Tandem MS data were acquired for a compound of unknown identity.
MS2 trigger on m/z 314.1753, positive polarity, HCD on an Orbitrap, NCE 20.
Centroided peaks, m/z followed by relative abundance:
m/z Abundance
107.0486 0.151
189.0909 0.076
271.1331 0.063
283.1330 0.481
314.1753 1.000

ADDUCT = [M+H]+
NEUTRAL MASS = 313.1678
PRECURSOR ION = C19H24NO3+
FRAGMENTS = 283.1330 C18H19O3+, 189.0909 C12H13O2+, 107.0486 C7H7O+
NEUTRAL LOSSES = CH5N (methylamine) to 283.1330
FORMULA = C19H23NO3
RDBE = 9
CLASS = Isoquinolines and derivatives / Benzylisoquinolines
NAME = Armepavine
SMILES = COc1cc2c(cc1OC)C(Cc1ccc(O)cc1)N(C)CC2
